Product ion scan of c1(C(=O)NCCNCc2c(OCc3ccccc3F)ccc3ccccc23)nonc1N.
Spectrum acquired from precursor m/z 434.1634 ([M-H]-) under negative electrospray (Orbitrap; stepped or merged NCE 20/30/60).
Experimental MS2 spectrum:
57.009,20 / 61.988,5 / 84.020,100 / 93.034,5
